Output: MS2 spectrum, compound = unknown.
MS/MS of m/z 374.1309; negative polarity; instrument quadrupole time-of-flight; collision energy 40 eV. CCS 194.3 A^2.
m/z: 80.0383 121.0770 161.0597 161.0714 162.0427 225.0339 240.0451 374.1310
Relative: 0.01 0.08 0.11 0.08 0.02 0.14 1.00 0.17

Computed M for [M-H]-: 374.1309 + 1.0073 = 375.1382
Mass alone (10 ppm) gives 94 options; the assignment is C17H21N5O3S, error +4.4 ppm, RDBE 10.
Fragment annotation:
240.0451 C9H10N3O3S-, loss of C8H10N2
225.0339 C9H9N2O3S-, loss of C8H11N3
161.0714 C9H9N2O-, loss of C8H11N3O2S
121.0770 C7H9N2-, loss of C10H11N3O3S
Fragment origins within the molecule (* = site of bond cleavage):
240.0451 *NS(=O)(=O)c1ccc2c(c1)n(C)c(=O)n2C
225.0339 *S(=O)(=O)c1ccc2c(c1)n(C)c(=O)n2C
161.0714 *c1ccc2c(c1)n(C)c(=O)n2C
121.0770 *C1CCn2ccnc2C1
With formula C17H21N5O3S, the structure that explains the spectrum is Cn1c(=O)n(C)c2cc(S(=O)(=O)NCC3CCn4ccnc4C3)ccc21.
